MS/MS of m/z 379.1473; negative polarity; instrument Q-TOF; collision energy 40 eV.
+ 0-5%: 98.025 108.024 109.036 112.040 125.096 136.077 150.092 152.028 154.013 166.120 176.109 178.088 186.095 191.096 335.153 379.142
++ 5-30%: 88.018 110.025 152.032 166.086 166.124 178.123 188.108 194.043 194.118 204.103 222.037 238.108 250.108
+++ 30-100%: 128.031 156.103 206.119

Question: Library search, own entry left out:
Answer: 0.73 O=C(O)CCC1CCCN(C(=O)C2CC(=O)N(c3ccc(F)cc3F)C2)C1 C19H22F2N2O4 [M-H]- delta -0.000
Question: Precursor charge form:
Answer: [M-H]-
Question: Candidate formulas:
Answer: C19H22F2N2O4 (-0.5 ppm), C16H29ClN2O4S (+2.4 ppm), C14H22F6N2O3 (+2.9 ppm), C16H22FN6O2P (+5.2 ppm), C17H27F3N2S2 (-5.8 ppm); 104 CHNOPSFCl formulas within 10 ppm
Question: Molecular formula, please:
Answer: C19H22F2N2O4
Question: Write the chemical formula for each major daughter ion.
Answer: 222.037 C11H6F2NO2-, 206.119 C12H16NO2-, 194.118 C11H16NO2-, 156.103 C8H14NO2-, 128.031 C6H4F2N-
Question: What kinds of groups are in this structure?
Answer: carboxylic acid; amide; lactam; benzene ring; piperidine; aryl fluoride
Question: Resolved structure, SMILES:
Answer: C1(=O)CC(C(=O)N2CCCC(CCC(=O)O)C2)CN1c1cc(F)cc(F)c1
